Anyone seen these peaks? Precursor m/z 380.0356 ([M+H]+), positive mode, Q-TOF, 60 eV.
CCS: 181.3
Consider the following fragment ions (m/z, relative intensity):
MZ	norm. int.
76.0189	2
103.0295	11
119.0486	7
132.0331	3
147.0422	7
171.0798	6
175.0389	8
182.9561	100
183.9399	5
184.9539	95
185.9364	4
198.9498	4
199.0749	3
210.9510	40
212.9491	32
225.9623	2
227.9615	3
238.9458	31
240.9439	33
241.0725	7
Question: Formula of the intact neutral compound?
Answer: C14H14BrN5O3
Question: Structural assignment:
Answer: CC(=O)NC(C)(C)c1noc(-c2cc(Br)cc3[nH]c(=O)[nH]c23)n1
